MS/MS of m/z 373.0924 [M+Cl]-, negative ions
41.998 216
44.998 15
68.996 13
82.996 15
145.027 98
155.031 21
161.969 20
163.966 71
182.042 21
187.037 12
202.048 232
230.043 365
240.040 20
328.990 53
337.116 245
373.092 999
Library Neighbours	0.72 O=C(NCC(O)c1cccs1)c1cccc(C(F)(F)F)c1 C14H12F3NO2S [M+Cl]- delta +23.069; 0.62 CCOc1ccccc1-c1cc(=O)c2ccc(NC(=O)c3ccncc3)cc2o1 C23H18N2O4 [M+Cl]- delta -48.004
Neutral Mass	338.1242
Formula	C17H17F3N2O2
Fragments	337.116 C17H16F3N2O2-; 202.048 C9H7F3NO-; 145.027 C7H4F3-; 41.998 CNO-
Neutral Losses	ClH (hydrogen chloride) to 337.116
Diagnostic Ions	41.998 = cyanate
Rdbe	9
Groups	alcohol, urea, benzene ring, trifluoromethyl
Smiles	Cc1ccc(NC(=O)NCC(O)c2ccc(C(F)(F)F)cc2)cc1
Instrument	Orbitrap ID-X, MSn scans merged into one pseudo-MS2
Collision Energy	NCE 15/20/40/60 merged
